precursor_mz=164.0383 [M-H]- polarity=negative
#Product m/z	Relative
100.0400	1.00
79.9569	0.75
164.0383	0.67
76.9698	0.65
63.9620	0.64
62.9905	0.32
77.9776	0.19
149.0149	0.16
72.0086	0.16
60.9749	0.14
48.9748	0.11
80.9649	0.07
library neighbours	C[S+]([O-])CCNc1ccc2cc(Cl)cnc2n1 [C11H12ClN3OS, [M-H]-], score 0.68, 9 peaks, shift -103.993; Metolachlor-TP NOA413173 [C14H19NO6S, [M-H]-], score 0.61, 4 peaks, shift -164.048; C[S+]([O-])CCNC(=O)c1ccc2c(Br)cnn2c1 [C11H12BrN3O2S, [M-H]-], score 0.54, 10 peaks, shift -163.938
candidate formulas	C5H11NO3S (-2.3 ppm), C6H4FN5 (+3.0 ppm)
formula	C5H11NO3S
fragments	100.0400 C4H6NO2-; 79.9569 O3S-; 62.9905 CH3OS-
np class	Amino acids and Peptides / Small peptides
groups	carboxylic acid, primary amine
smiles	C[S+]([O-])CCC(N)C(=O)O
instrument	Orbitrap ID-X
collision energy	20% (normalized)
